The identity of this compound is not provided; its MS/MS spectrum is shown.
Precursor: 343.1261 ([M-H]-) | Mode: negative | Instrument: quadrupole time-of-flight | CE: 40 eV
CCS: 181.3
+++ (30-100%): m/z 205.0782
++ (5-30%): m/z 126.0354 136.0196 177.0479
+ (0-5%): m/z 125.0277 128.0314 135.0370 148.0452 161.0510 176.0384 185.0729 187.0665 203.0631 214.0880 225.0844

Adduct [M-H]- -> M = 343.1261 + 1.0073 = 344.1334 Da
10 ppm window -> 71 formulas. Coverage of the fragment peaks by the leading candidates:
C19H18F2N2O2 -0.7 ppm, 100%
C10H20F3N6O2P -1.1 ppm, 96%
C22H17FN2O +2.6 ppm, 97%
C14H16N8O3 -3.4 ppm, 96%
Alternative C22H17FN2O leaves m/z 128.0314 unexplained; C19H18F2N2O2 annotates it as C6H4F2N-.
The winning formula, C19H18F2N2O2, shows a -0.7 ppm deviation and RDBE 11.
Interpretation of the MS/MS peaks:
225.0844 C11H11F2N2O-, loss of C8H6O
205.0782 C11H10FN2O-, loss of C8H7FO
126.0354 C9H4N-, loss of C10H13F2NO2
Fragment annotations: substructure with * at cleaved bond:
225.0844 *N1CCCC1C(=O)Nc1ccc(F)cc1F
Correct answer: O=C(Nc1ccc(F)cc1F)C1CCCN1C(=O)Cc1ccccc1 with formula C19H18F2N2O2
